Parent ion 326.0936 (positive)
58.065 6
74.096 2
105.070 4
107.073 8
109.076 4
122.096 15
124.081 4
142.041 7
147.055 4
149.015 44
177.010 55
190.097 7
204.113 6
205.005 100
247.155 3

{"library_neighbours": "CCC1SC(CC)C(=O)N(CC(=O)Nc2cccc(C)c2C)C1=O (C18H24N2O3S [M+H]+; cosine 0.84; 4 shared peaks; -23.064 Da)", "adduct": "[M+H]+", "neutral_mass": "325.0870", "candidate_formulas": "C19H16ClNO2 (-1.9 ppm), C13H16F4NO2P (+2.6 ppm), C12H16ClN7S (-4.1 ppm); 34 CHNOPSFCl formulas within 5 ppm", "formula": "C19H16ClNO2", "fragments": "205.005 C11H6ClO2+, 177.010 C10H6ClO+, 149.015 C9H6Cl+, 122.096 C8H12N+, 107.073 C7H9N+", "rdbe": "12", "name": "7-chloro-N-(2,6-dimethylphenyl)-1-benzoxepine-4-carboxamide", "smiles": "c1cc(C)c(NC(=O)C2=Cc3cc(Cl)ccc3OC=C2)c(C)c1", "instrument": "Orbitrap ID-X", "collision_energy": "NCE 60%"}
